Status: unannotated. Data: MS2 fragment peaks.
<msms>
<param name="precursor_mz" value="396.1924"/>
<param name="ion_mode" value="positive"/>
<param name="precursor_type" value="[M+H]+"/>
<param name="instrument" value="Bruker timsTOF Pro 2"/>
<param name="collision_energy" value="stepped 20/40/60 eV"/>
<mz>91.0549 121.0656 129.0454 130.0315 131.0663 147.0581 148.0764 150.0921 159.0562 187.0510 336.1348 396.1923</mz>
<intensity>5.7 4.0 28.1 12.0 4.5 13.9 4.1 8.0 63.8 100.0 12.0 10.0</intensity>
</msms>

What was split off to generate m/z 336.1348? C3H8O
Substructure-indicative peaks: 91.0549 = benzyl/tropylium
What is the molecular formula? C22H25N3O4
Molecular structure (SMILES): c1nc2ccccc2c(=O)n1CC(=O)NCC(OC(C)C)c1ccccc1OC
Title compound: N-[2-(2-methoxyphenyl)-2-(propan-2-yloxy)ethyl]-2-(4-oxo-3,4-dihydroquinazolin-3-yl)acetamide
